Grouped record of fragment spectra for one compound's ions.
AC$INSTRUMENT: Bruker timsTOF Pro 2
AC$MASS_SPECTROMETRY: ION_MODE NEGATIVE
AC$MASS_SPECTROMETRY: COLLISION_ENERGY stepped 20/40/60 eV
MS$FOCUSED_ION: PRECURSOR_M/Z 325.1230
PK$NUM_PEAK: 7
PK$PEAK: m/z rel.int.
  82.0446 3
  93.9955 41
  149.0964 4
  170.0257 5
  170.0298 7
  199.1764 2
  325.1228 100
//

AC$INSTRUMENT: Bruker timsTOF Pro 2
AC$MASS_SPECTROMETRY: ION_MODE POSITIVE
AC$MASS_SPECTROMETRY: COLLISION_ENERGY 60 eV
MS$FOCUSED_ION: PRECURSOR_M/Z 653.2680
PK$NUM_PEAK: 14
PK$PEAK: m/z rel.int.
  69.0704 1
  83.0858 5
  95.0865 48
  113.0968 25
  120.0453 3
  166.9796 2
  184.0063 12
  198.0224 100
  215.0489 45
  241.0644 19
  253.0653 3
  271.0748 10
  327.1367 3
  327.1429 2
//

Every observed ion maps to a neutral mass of 326.1303 from 325.1230 as [M-H]-; 326.1304 from 653.2680 as [2M+H]+.
Q: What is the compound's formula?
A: C15H22N2O4S
Q: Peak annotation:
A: from the [M-H]- precursor, 170.0298 C7H8NO2S-, 93.9955 CH4NO2S-
Q: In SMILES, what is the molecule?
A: CNS(=O)(=O)c1cccc(C(=O)NC2CCOC(C)(C)C2)c1
